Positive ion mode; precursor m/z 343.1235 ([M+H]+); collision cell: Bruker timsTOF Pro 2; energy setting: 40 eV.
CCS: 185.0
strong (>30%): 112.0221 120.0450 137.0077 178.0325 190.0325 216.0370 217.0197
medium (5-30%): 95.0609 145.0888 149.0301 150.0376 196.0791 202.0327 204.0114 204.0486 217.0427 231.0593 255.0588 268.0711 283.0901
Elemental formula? C17H18N4O2S. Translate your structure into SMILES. CCC1(Cn2cc(-c3csc(-c4ccccc4O)n3)nn2)COC1.
